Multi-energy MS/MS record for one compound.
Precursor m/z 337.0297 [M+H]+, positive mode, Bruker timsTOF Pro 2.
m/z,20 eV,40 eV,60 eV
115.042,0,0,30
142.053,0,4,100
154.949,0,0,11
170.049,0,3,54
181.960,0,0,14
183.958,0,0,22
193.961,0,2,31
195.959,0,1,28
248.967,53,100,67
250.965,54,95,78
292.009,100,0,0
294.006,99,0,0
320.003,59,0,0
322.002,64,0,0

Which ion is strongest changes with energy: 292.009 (C12H11BrN3O+) at the low end, 142.053 (C9H6N2+) at the high end.
Which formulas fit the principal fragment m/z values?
320.003 C13H11BrN3O2+, 292.009 C12H11BrN3O+, 248.967 C10H6BrN2O+, 170.049 C10H6N2O+, 154.949 C6H4Br+, 142.053 C9H6N2+
What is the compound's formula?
C13H13BrN4O2
Any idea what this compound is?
2-{1-[1-(4-bromophenyl)-1H-imidazol-4-yl]-N-methylformamido}acetamide
Give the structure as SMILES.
CN(CC(N)=O)C(=O)c1cn(-c2ccc(Br)cc2)cn1
